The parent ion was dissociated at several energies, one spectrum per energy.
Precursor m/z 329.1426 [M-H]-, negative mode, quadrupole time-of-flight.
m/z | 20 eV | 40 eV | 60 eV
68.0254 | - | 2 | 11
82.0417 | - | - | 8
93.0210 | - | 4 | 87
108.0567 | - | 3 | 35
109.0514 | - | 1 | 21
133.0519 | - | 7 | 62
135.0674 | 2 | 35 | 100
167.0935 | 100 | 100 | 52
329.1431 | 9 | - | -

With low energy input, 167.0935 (C7H11N4O-) is the prominent product ion; with high energy input, 135.0674 (C6H7N4-) is.
Fragments: 167.0935 C7H11N4O-; 135.0674 C6H7N4-; 133.0519 C6H5N4-; 109.0514 C4H5N4-; 108.0567 C5H6N3-; 93.0210 C3HN4-; 68.0254 C2H2N3-
Formula: C17H19FN4O2
Smiles: COC1CC(c2ncn[nH]2)N(C(=O)CC=Cc2ccccc2F)C1
